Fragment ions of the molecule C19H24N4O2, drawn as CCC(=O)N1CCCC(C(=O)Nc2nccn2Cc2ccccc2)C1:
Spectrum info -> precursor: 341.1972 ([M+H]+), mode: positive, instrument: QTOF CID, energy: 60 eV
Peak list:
mz,intensity,formula
84.082,10,C5H10N+
91.055,100,C7H7+
96.056,3,C4H6N3+
112.076,8,C6H10NO+
174.103,3,C10H12N3+
175.099,2,C9H11N4+
CCS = 178.3
